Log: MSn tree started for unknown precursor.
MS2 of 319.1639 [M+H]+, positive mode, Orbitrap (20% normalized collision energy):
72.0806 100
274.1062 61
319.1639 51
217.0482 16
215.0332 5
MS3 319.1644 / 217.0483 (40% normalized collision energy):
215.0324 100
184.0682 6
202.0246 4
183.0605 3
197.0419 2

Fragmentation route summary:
C18H24FN2S+, minus C5H14N2 gives C13H10FS+
Q: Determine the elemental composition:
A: C18H23FN2S
Q: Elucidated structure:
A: CN(C)CCN(C)Cc1ccccc1Sc1ccccc1F
Q: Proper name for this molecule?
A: N~1~-{2-[(2-fluorophenyl)sulfanyl]benzyl}-N~1~,N~2~,N~2~-trimethyl-1,2-ethanediamine
